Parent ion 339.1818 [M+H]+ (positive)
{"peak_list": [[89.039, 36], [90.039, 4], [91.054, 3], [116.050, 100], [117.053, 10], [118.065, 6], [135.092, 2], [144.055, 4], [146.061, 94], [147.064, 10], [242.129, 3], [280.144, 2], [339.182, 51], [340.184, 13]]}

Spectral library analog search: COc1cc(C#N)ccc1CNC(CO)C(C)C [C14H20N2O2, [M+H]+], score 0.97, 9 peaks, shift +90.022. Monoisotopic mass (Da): 338.1743. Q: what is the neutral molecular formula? C19H22N4O2. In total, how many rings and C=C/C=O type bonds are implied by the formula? 11. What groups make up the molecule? lactam, methoxy, nitrile, benzene ring, pyrazole. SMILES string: COc1cc(C#N)ccc1Cn1nc(C)c(C2CCCC(=O)N2)c1C. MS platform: Bruker timsTOF Pro 2. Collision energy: stepped 20/40/60 eV. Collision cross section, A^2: 190.4.
